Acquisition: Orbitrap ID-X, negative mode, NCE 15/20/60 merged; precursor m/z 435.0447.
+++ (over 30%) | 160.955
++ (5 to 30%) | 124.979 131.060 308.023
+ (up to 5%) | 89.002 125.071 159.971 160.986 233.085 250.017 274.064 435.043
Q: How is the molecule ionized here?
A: [M-H]-
Q: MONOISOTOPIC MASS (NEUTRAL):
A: 436.0528
Q: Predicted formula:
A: C19H18Cl2N4O2S
Q: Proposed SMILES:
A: CSc1nnc(CNC(=O)COc2ccc(Cl)cc2Cl)n1-c1cccc(C)c1
